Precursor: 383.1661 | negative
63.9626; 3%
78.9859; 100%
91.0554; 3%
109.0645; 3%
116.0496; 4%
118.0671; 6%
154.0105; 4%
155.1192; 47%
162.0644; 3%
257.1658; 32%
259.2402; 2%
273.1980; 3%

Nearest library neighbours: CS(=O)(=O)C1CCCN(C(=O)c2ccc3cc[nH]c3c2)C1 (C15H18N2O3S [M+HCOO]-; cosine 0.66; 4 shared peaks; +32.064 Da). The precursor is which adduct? [M+HCOO]-. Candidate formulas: C9H22F4N6O3 (-3.1 ppm), C17H26N2O3S (+4.4 ppm), C10H20F6N6 (+7.5 ppm), C14H24F2N2O5 (+7.6 ppm); 41 CHNOPSFCl formulas within 10 ppm. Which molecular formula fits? C17H26N2O3S. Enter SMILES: CS(=O)(=O)Cc1ccccc1CNC(=O)CCC1CCNCC1. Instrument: Bruker timsTOF Pro 2. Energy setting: 40 eV. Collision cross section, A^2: 188.9.
